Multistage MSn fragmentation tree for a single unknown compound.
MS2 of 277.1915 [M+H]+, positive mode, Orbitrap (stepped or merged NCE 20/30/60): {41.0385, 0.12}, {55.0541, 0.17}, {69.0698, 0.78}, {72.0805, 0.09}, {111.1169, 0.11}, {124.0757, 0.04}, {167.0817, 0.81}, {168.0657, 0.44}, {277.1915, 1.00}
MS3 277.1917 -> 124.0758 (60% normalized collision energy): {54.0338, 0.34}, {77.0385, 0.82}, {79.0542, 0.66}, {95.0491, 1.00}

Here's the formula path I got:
C16H25N2O2+ -(C9H15NO)-> C7H10NO+
Question: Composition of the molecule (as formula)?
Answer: C16H24N2O2
Question: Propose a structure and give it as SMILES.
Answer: CC1CCCCC1CNC(=O)c1noc2c1CCCC2
